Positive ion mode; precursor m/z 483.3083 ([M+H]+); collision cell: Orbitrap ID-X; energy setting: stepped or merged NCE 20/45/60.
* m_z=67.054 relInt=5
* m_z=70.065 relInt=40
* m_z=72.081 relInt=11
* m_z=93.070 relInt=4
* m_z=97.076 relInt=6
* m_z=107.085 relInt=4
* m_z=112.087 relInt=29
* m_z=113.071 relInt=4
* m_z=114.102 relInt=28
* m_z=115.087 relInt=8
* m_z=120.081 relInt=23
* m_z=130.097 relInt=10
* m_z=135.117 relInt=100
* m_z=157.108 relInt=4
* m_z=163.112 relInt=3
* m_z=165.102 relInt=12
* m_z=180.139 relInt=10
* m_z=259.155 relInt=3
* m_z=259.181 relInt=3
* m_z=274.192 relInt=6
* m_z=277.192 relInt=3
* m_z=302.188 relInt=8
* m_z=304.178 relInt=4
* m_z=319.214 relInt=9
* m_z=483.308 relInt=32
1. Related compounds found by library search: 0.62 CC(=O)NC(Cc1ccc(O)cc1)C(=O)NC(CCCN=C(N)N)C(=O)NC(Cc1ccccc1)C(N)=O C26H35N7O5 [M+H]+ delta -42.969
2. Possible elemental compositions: C26H38N6O3 (+1.0 ppm), C21H47ClN6S2 (+3.7 ppm), C18H43ClN10OS (-4.2 ppm), C26H38F4N4 (-4.6 ppm); 48 CHNOPSFCl formulas within 5 ppm
3. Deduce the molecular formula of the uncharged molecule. C26H38N6O3
4. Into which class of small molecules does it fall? Carboxylic acids and derivatives / Amino acids, peptides, and analogues
5. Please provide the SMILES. C(=O)(NC(Cc1ccccc1)C(N)=O)C(CCCN=C(N)N)NC(=O)C12CC3CC(CC(C3)C1)C2
